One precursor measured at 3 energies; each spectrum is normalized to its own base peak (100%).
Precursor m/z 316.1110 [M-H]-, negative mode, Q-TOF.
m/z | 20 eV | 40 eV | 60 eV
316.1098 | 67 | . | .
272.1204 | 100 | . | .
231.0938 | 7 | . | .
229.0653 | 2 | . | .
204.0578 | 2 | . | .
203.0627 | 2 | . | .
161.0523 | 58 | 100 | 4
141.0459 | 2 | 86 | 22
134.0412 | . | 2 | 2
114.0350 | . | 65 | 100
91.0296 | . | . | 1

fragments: 272.1204 C15H15FN3O-, 161.0523 C9H6FN2-, 141.0459 C9H5N2-
formula: C16H16FN3O3
smiles: CC(NC(=O)c1ccc(-n2cccn2)c(F)c1)(C(=O)O)C1CC1
